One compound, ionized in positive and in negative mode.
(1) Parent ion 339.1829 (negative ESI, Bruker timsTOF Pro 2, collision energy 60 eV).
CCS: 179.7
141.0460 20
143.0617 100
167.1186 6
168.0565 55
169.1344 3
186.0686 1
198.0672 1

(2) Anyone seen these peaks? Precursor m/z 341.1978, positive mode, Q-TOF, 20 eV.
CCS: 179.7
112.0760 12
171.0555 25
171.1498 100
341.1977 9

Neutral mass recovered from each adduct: 340.1902 from 339.1829 as [M-H]-, 340.1905 from 341.1978 as [M+H]+.
- Anyone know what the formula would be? C19H24N4O2
- Major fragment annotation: from the [M+H]+ precursor, 171.1498 C9H19N2O+, 171.0555 C10H7N2O+, 112.0760 C6H10NO+
- What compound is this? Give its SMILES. CCCNC(=O)C1CCN(C(=O)c2ccccc2-c2ncc[nH]2)CC1
